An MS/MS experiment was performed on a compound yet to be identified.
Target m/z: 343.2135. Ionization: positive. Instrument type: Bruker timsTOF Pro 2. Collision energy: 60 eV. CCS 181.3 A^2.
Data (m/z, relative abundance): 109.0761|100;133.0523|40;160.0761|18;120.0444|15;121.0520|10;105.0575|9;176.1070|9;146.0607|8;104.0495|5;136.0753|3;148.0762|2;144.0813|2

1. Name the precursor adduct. [M+H]+
2. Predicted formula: C19H26N4O2
3. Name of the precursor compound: 3-(1,5-dimethyl-1H-pyrazol-4-yl)-N-[1-(2-methoxyphenyl)pyrrolidin-3-yl]propanamide
4. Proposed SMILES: COc1ccccc1N1CCC(NC(=O)CCc2cnn(C)c2C)C1
